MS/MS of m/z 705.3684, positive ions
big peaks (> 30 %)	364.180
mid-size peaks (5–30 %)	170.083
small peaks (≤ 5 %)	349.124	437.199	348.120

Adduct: [2M+Na]+
Formula: C20H24FN3O
Instrument: Bruker timsTOF Pro 2
Collision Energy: 60 eV
Ccs: 260.6
